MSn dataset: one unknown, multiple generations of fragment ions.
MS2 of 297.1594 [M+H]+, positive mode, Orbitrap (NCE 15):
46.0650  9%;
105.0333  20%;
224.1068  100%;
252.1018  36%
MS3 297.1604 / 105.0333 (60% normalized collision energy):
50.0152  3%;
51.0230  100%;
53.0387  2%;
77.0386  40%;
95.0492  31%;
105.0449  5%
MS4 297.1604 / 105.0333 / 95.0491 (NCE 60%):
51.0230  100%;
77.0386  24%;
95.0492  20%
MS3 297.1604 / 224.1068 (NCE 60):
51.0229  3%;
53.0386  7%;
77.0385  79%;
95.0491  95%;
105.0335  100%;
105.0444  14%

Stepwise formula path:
C18H21N2O2+, minus C11H16N2O gives C7H5O+
C18H21N2O2+, minus C3H7NO gives C15H14NO+
What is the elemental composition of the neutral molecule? C18H20N2O2
Tentative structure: CCNC(=O)C(Cc1ccccc1)NC(=O)c1ccccc1
